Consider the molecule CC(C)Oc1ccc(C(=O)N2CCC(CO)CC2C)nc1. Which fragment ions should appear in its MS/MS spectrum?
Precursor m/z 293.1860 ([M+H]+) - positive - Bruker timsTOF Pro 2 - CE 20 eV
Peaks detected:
112.1131;16[C7H14N+]  122.0246;21[C6H4NO2+]  151.0512;5[C7H7N2O2+]  164.0713;35[C9H10NO2+]  233.1295;5[C13H17N2O2+]  251.1397;21[C13H19N2O3+]  275.1764;4[C16H23N2O2+]  293.1868;100[C16H25N2O3+].
CCS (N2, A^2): 174.2
